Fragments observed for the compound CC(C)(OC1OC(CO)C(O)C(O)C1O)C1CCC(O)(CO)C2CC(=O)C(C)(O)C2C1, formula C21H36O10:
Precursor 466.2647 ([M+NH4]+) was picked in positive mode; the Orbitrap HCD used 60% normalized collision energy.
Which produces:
{"ions": {"145.1012": [1000, "C11H13+"], "131.0855": [819, "C10H11+"], "147.0804": [648, "C10H11O+"], "105.0697": [636, "C8H9+"], "147.1169": [631, "C11H15+"], "119.0855": [618, "C9H11+"], "107.0853": [605, "C8H11+"], "95.0854": [601, "C7H11+"], "159.0804": [587, "C11H11O+"], "93.0697": [547, "C7H9+"], "187.1484": 505, "173.1327": [485, "C13H17+"]}}
